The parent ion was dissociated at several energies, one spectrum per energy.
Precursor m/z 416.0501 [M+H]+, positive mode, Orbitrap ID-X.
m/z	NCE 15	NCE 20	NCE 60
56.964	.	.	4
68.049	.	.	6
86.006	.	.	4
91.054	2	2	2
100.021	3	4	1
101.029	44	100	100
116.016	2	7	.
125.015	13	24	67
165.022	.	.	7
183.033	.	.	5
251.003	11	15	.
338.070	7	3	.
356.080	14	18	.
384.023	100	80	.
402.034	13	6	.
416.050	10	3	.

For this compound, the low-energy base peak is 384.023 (C15H15ClN3O3S2+) and the high-energy base peak is 101.029 (C4H7NS+).
1. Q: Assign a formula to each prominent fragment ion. 402.034 C15H17ClN3O4S2+; 384.023 C15H15ClN3O3S2+; 356.080 C15H19ClN3O3S+; 125.015 C7H6Cl+; 101.029 C4H7NS+
2. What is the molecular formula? C16H18ClN3O4S2
3. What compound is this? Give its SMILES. C(=O)(OC)c1cn(Cc2ccc(Cl)cc2)nc1S(=O)(=O)N1CCSCC1
